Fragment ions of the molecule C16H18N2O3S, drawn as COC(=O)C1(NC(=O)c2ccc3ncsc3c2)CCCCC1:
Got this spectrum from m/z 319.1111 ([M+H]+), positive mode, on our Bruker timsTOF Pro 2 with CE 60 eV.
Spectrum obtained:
strong (>30%): 134.006 [C7H4NS+] 162.001 [C8H4NOS+]
medium (5-30%): 90.034 [C6H4N+] 106.995 136.002
